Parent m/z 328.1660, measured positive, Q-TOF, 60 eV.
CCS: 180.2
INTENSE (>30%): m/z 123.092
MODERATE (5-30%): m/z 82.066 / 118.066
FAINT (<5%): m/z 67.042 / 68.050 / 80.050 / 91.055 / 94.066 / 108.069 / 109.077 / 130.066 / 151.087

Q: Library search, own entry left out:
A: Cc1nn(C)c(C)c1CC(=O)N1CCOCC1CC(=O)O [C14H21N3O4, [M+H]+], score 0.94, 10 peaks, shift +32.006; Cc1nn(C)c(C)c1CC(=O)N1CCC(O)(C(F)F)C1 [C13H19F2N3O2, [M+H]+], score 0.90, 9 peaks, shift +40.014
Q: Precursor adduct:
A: [M+H]+
Q: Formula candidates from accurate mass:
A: C18H21N3O3 (+1.3 ppm), C16H23F2N3S (+2.0 ppm), C16H18FN7 (-6.3 ppm), C16H20F3N3O (+8.8 ppm); 36 CHNOPSFCl formulas within 10 ppm
Q: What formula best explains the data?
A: C18H21N3O3
Q: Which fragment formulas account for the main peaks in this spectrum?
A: 130.066 C9H8N+; 123.092 C7H11N2+; 118.066 C8H8N+; 109.077 C6H9N2+
Q: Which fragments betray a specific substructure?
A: 91.055 = benzyl/tropylium
Q: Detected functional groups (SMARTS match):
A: carboxylic acid, amide, benzene ring, pyrazole
Q: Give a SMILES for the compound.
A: Cc1nn(C)c(C)c1CC(=O)N1CC(CC(=O)O)c2ccccc21
